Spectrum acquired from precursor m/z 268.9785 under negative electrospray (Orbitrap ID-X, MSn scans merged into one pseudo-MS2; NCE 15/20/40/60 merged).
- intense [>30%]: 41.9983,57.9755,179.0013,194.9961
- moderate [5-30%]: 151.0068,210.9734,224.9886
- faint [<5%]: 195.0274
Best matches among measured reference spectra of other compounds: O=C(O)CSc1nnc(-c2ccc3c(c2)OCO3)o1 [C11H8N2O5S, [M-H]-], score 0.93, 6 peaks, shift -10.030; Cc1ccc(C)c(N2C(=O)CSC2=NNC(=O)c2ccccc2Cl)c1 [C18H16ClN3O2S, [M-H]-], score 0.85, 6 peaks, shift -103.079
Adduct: [M-H]-
Mass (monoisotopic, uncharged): 269.9866
Candidate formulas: C8H3FN4O4S (-0.5 ppm), C7H5ClF2N2O5 (+1.0 ppm), C10H7ClN2O3S (-3.0 ppm); 23 CHNOPSFCl formulas within 5 ppm
Q: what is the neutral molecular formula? C10H7ClN2O3S
Number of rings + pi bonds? 8
Translate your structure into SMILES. O=C(O)CSc1nnc(-c2ccc(Cl)cc2)o1
